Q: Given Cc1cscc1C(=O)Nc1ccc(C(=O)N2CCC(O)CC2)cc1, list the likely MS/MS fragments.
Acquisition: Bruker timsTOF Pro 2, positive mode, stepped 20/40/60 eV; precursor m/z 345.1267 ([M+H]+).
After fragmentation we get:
• 97.011/9
• 121.029/9
• 125.007/100
• 244.043/36
• 246.039/2
• 345.128/39
CCS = 191.6
